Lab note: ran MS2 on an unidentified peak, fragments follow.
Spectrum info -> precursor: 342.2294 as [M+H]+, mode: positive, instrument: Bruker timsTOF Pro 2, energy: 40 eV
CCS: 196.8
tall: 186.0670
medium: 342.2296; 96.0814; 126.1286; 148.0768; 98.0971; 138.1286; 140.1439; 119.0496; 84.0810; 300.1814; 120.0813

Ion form [M+H]+; neutral M computed as 342.2294 - 1.0073 = 341.2221.
With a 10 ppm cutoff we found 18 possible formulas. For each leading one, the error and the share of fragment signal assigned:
C11H29ClFN9 +0.8 ppm, 84%
C19H27N5O +1.7 ppm, 100%
C14H27F4N5 +5.5 ppm, 86%
Flag: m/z 148.0768 has no C14H27F4N5-derived formula; C19H27N5O gives C9H10NO+.
The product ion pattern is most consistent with C19H27N5O (mass error +1.7 ppm, RDBE 9).
With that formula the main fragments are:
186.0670 C10H8N3O+, loss of C9H20N2
148.0768 C9H10NO+, loss of C10H18N4
140.1439 C9H18N+, loss of C10H10N4O
138.1286 C9H16N+, loss of C10H12N4O
126.1286 C8H16N+, loss of C11H12N4O
98.0971 C6H12N+, loss of C13H16N4O
96.0814 C6H10N+, loss of C13H18N4O
It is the C19H27N5O compound drawn as CC(C)N1CCCC(CNC(=O)c2ccc(Cn3cncn3)cc2)C1.
